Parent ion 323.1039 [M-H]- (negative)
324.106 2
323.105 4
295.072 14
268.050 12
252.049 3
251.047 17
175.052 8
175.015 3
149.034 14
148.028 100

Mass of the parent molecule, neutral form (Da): 324.1110. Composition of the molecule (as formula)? C18H16N2O4. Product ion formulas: 295.072 C16H11N2O4-, 268.050 C14H8N2O4-, 251.047 C14H7N2O3-, 175.015 C8H3N2O3-, 148.028 C7H4N2O2-. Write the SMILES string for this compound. O=C(Nc1ccc2oc(=O)[nH]c2c1)c1ccccc1OC1CCC1. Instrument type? Bruker timsTOF Pro 2. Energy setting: 40 eV. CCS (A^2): 174.5.
